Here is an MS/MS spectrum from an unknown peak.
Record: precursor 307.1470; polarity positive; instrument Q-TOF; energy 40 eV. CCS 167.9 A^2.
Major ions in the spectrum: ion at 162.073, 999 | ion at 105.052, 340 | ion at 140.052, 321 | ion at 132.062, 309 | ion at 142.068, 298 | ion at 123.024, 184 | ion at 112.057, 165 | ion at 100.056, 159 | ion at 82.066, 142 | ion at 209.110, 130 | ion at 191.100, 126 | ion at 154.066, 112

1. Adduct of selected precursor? [M+H]+
2. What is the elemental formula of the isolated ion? C13H21F2N2O4+
3. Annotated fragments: 162.073 C7H10F2NO+, 140.052 C4H8F2NO2+, 105.052 C5H7F2+
4. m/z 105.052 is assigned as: C5H7F2+
5. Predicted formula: C13H20F2N2O4
6. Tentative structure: CNC(=O)C(F)(F)C1(O)CCN(C(=O)OCC2CC2)CC1
7. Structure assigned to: cyclopropylmethyl 4-[difluoro(methylcarbamoyl)methyl]-4-hydroxypiperidine-1-carboxylate
